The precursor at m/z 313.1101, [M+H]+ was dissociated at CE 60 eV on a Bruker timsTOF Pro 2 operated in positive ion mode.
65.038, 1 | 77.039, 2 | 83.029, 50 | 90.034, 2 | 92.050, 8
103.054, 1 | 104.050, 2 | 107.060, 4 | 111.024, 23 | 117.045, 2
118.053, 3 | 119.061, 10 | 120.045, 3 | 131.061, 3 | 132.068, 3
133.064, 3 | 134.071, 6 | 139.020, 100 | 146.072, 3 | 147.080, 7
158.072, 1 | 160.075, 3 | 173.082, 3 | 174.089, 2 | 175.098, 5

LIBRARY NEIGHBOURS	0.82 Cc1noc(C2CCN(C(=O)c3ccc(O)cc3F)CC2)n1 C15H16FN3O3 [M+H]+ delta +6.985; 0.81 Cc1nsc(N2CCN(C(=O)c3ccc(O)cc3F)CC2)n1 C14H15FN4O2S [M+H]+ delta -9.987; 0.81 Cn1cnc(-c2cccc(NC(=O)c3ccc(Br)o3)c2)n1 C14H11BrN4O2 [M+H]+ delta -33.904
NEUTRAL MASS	312.1023
FORMULA	C16H13FN4O2
FRAGMENTS	139.020 C7H4FO2+, 111.024 C6H4FO+, 83.029 C5H4F+
GROUPS	amide; phenol; benzene ring; aryl fluoride
SMILES	Cn1cnc(-c2ccc(NC(=O)c3ccc(O)cc3F)cc2)n1
NAME	2-fluoro-4-hydroxy-N-[4-(1-methyl-1H-1,2,4-triazol-3-yl)phenyl]benzamide
